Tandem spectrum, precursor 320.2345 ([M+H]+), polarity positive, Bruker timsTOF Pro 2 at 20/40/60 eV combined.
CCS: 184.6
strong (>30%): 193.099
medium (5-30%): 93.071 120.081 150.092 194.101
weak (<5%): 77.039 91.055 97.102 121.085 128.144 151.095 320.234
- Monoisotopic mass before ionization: 319.2260
- What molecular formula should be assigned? C18H29N3O2
- Sum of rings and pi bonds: 6
- Which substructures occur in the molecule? methoxy, urea, pyridine
- Annotated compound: 1-cycloheptyl-3-[(4-methoxy-3,5-dimethylpyridin-2-yl)methyl]-1-methylurea
- Putative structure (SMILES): COc1c(C)cnc(CNC(=O)N(C)C2CCCCCC2)c1C
